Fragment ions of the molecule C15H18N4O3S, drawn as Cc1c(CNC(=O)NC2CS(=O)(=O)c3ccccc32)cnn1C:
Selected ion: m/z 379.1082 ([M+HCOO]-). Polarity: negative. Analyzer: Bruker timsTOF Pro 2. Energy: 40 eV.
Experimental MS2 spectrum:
data:
  - [333.110, 4]
  - [269.139, 6, "C15H17N4O-"]
  - [182.028, 90, "C8H8NO2S-"]
  - [167.096, 14]
  - [165.001, 35, "C8H5O2S-"]
  - [161.073, 6, "C9H9N2O-"]
  - [155.016, 13, "C7H7O2S-"]
  - [153.002, 13, "C7H5O2S-"]
  - [144.044, 33]
  - [137.005, 9, "C7H5OS-"]
  - [132.058, 6]
  - [130.053, 41, "C8H6N2-"]
  - [125.005, 8]
  - [121.029, 19]
  - [118.066, 100, "C8H8N-"]
  - [101.040, 22, "C8H5-"]
  - [93.035, 8]
  - [77.041, 15, "C6H5-"]
  - [63.962, 5, "O2S-"]
CCS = 189.4
